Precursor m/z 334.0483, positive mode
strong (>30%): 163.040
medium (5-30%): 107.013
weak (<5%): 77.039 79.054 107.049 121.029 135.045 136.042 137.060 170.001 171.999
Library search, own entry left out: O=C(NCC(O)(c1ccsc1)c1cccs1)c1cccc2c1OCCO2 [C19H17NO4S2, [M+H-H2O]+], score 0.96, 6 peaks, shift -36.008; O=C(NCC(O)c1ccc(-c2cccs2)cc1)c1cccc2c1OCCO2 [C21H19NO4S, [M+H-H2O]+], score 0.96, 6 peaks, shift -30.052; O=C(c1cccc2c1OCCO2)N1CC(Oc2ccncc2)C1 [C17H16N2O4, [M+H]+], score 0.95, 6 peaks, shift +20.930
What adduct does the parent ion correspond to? [M+H]+
Give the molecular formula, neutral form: C16H12ClNO5
Report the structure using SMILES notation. O=C(Nc1cc2c(cc1Cl)OCO2)c1cccc2c1OCCO2
What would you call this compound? N-(6-chloro-1,3-dioxaindan-5-yl)-2,3-dihydro-1,4-benzodioxine-5-carboxamide
MS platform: Bruker timsTOF Pro 2
Collision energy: 40 eV
Collision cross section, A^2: 170.2
